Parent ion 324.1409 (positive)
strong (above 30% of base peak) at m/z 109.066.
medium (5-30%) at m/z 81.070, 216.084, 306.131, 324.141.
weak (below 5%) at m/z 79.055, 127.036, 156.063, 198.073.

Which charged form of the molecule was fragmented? [M+H]+
Candidate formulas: C17H19F2NO3 (+1.0 ppm), C12H22F5NOS (-1.9 ppm), C15H16F3N5 (-6.7 ppm); 37 CHNOPSFCl formulas within 10 ppm
Formula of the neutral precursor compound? C17H19F2NO3
What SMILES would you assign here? O=C(O)CCN(Cc1ccc(F)c(F)c1)C(=O)C1C2CCCC21
Instrument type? Bruker timsTOF Pro 2
Energy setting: 20 eV
CCS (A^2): 173.5
